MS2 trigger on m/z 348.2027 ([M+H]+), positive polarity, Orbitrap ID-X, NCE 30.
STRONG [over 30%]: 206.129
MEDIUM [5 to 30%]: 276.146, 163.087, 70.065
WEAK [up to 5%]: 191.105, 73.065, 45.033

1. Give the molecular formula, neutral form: C17H25N5O3
2. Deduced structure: CCOC(C)c1noc(CN2CCN(c3cncc(OC)c3)CC2)n1
